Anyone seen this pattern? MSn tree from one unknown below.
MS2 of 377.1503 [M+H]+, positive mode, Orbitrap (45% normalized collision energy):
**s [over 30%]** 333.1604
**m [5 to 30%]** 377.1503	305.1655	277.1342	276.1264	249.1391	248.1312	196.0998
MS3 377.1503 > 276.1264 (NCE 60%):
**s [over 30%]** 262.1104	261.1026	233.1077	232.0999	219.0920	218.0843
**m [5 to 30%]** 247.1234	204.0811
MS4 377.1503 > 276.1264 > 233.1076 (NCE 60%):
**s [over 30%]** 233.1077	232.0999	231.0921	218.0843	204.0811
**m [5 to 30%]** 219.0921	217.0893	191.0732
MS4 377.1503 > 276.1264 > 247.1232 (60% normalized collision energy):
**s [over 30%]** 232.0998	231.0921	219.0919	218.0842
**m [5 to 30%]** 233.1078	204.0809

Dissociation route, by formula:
C22H21N2O4+ -(C4H5O3)-> C18H16N2O+ -(C2H3O)-> C16H13N2+
C22H21N2O4+ -(C4H5O3)-> C18H16N2O+ -(CHO)-> C17H15N2+
1. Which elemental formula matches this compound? C22H20N2O4
2. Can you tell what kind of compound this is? Alkaloids and derivatives / Camptothecins
3. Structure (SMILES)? CCc1c2c(nc3ccccc13)-c1cc3c(c(=O)n1C2)COC(=O)C3(O)CC
4. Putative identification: 7-Ethylcamptothecin
